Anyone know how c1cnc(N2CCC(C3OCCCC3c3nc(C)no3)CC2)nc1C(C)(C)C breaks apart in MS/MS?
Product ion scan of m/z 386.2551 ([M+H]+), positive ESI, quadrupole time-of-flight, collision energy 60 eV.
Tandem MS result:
Mid, 5–30 %:
91.055 [C7H7+], 93.070 [C7H9+], 110.097 [C7H12N+], 134.072 [C7H8N3+], 135.086, 148.089 [C8H10N3+], 152.118 [C8H14N3+], 163.111, 178.134 [C10H16N3+], 186.103 [C11H12N3+], 190.134 [C11H16N3+], 200.119 [C12H14N3+], 201.125, 202.133 [C12H16N3+], 214.134 [C13H16N3+], 215.142, 216.150 [C13H18N3+], 230.166 [C14H20N3+]
High, > 30 %:
149.095 [C10H13O+], 164.119 [C9H14N3+]
